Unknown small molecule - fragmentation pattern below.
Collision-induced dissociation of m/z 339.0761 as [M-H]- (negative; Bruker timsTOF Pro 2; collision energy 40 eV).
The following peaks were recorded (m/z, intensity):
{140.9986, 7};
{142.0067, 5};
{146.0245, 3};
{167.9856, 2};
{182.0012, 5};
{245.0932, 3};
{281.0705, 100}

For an [M-H]- ion, the uncharged species has mass 339.0761 + 1.0073 = 340.0834 Da.
Of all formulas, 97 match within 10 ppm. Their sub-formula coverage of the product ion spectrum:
C15H13N6O2P -1.1 ppm, 100%
C16H13ClN6O -1.6 ppm, 100%
C13H16N4O5S -2.2 ppm, 100%
C15H17ClN2O5 +2.3 ppm, 100%
No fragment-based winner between C15H17ClN2O5 and C15H13N6O2P; C15H17ClN2O5 is assigned (+2.3 ppm, RDBE 8).
Top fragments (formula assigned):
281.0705 C13H14ClN2O3-, loss of C2H2O2
245.0932 C13H13N2O3-, loss of C2H3ClO2
182.0012 C8H5ClNO2-, loss of C7H11NO3
146.0245 C8H4NO2-, loss of C7H12ClNO3
142.0067 C6H5ClNO-, loss of C9H11NO4
The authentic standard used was 2-{2-chloro-4-[2-(2-oxopiperidin-1-yl)acetamido]phenoxy}acetic acid, C15H17ClN2O5, SMILES O=C(O)COc1ccc(NC(=O)CN2CCCCC2=O)cc1Cl.
